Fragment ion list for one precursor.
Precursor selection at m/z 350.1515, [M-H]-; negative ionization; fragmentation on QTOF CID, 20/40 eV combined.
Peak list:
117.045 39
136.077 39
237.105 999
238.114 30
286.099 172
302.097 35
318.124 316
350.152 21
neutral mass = 351.1583
neutral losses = CH4O (methanol) to 318.124
formula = C20H21N3O3
rdbe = 12
name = N-[3-(methoxymethyl)phenyl]-3-(2-methoxyphenyl)-1-methyl-1H-pyrazole-4-carboxamide
smiles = COCc1cccc(NC(=O)c2cn(C)nc2-c2ccccc2OC)c1
